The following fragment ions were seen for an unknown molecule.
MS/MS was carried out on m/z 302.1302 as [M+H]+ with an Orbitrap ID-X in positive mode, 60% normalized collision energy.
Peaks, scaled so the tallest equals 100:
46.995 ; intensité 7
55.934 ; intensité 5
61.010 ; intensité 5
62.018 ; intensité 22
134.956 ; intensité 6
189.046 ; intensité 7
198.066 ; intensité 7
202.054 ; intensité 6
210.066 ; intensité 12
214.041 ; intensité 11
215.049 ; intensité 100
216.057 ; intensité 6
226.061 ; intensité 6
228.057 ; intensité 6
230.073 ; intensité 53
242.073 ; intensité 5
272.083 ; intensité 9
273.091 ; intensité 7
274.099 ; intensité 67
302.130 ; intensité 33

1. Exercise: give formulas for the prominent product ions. 274.099 C14H13FN3O2+; 273.091 C14H12FN3O2+; 272.083 C14H11FN3O2+; 230.073 C12H9FN3O+; 228.057 C12H7FN3O+; 214.041 C11H5FN3O+; 210.066 C12H8N3O+; 189.046 C10H6FN2O+
2. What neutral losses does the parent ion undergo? C2H4 (ethylene) to 274.099
3. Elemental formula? C16H16FN3O2
4. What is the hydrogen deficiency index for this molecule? 10
5. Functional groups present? aniline nitrogen, nitrile, benzene ring, pyridine, morpholine, aryl fluoride
6. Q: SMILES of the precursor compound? C1COCCN1c1cc2c(cc1F)c(=O)c(C#N)cn2CC
